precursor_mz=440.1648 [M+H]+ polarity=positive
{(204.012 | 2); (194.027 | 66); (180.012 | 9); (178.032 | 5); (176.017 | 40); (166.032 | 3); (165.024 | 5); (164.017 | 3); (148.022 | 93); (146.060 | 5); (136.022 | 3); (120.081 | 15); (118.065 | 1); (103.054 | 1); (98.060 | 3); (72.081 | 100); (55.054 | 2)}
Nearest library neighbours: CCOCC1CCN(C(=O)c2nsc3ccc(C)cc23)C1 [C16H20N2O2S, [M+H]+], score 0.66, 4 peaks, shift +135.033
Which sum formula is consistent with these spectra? C23H25N3O4S
Which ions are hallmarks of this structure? 120.081 = phenylalanine immonium
Q: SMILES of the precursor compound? O=C(NC(Cc1ccccc1)C(=O)N1CCCC1)C(O)C(O)c1nc2ccccc2s1
MS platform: Orbitrap ID-X
Collision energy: NCE 60
